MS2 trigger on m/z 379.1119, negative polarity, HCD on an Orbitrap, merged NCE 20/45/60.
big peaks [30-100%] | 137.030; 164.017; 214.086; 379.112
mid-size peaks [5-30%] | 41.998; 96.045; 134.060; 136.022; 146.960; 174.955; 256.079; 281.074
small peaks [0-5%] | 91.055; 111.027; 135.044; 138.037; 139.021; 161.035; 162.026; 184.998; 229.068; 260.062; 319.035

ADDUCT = [M-H]-
FORMULA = C21H20N2O3S
SMILES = Cc1ccccc1C(=O)Nc1sc2c(c1C(=O)NCc1ccco1)CCC2
